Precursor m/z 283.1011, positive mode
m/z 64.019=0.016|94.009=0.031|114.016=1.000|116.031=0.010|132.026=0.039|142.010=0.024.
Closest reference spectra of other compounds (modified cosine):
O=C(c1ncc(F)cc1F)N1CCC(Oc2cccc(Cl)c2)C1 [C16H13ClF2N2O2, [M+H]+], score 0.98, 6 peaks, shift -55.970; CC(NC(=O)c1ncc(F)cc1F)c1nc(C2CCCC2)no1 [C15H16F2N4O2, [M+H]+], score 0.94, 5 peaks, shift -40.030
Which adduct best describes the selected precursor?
[M+H]+
Which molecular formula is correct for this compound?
C12H12F2N4O2
What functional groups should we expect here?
amide; pyridine; aryl fluoride
Best-matching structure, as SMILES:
Cc1noc(C(C)(C)NC(=O)c2ncc(F)cc2F)n1
Instrument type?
Bruker timsTOF Pro 2
Which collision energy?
60 eV
